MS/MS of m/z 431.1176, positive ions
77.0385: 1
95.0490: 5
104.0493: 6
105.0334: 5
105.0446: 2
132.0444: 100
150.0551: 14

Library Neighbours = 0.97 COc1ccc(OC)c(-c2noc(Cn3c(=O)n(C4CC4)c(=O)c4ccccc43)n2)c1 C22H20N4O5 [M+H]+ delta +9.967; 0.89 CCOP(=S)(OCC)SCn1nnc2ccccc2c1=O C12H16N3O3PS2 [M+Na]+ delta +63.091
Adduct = [M+H]+
Candidate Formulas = C23H18N4O3S (+0.8 ppm), C16H28Cl2N2O5S (+1.7 ppm), C11H18F4N10S2 (+2.3 ppm), C21H25Cl2FO4 (-2.5 ppm), C14H24ClF5N2O3S (-3.0 ppm); 136 CHNOPSFCl formulas within 5 ppm
Formula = C23H18N4O3S
Smiles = Cc1ccc(C)c(-n2c(=O)c3ccccc3n(Cc3nc(-c4cccs4)no3)c2=O)c1
Instrument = Orbitrap ID-X
Collision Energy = NCE 60
